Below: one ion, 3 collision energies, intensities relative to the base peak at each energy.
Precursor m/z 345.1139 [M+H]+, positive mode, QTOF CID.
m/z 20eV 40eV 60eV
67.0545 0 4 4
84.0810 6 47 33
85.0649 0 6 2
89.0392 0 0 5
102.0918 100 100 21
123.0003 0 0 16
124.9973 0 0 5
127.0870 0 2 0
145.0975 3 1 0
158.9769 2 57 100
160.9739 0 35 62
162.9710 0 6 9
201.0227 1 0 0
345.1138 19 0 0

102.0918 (C5H12NO+) dominates at low energy and 158.9769 (C7H5Cl2+) at high energy.
Question: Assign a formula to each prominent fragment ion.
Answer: 158.9769 C7H5Cl2+, 123.0003 C7H4Cl+, 102.0918 C5H12NO+, 84.0810 C5H10N+
Question: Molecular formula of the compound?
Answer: C16H22Cl2N2O2
Question: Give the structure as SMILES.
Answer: CCCC(NC(=O)N1CCCC1CO)c1ccc(Cl)c(Cl)c1
